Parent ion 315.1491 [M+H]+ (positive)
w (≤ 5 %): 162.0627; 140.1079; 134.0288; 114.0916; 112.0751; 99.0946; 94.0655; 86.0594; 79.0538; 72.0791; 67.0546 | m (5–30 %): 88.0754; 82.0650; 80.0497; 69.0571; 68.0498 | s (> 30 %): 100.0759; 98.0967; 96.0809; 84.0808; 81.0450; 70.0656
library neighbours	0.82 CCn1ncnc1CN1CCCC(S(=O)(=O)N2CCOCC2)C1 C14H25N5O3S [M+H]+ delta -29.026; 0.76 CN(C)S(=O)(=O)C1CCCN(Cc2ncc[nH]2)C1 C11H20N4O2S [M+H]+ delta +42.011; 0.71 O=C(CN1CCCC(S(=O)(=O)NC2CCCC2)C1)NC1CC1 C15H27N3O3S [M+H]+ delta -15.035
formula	C13H22N4O3S
fragments	98.0967 C6H12N+; 96.0809 C6H10N+; 84.0808 C5H10N+; 81.0450 C4H5N2+; 70.0656 C4H8N+
diagnostic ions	84.0808 = tetrahydropyridinium (piperidine type)
smiles	O=S(=O)(C1CCCN(Cc2ncc[nH]2)C1)N1CCOCC1
instrument	Bruker timsTOF Pro 2
collision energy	60 eV
ccs	170.2
